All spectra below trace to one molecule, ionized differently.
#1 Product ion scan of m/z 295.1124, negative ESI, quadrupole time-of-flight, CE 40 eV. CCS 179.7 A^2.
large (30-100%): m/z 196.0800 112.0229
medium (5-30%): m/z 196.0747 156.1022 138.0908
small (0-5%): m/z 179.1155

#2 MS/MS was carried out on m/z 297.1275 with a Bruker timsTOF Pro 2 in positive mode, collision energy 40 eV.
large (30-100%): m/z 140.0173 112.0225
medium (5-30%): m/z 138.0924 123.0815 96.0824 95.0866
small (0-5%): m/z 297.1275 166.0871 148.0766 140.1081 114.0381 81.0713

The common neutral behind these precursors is 296.1197 from 295.1124 as [M-H]-; 296.1202 from 297.1275 as [M+H]+.
FORMULA	C14H20N2O3S
FRAGMENTS	from the [M+H]+ precursor, 140.0173 C6H6NOS+, 138.0924 C8H12NO+, 112.0225 C5H6NS+, 96.0824 C6H10N+, 95.0866 C7H11+
SMILES	O=C(O)CCC1CCCN(C(=O)c2cnc(CC)s2)C1
